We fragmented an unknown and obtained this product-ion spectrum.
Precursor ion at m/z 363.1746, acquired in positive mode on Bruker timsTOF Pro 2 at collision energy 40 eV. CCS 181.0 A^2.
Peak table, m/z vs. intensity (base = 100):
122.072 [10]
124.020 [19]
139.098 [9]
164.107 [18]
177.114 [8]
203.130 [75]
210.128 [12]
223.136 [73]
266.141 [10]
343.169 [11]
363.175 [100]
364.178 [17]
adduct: [M+H]+
neutral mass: 362.1667
precursor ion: C17H21F2N6O+
fragments: 343.169 C17H20FN6O+, 266.141 C12H17FN5O+, 124.020 C6H3FNO+
neutral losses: FH (hydrogen fluoride) to 343.169
formula: C17H20F2N6O
rdbe: 10
groups: amide, aniline nitrogen, pyridine, pyrrolidine, pyrimidine, aryl fluoride
smiles: C(=O)(NCC1CC(F)CN1c1ccnc(N(C)C)n1)c1ccncc1F
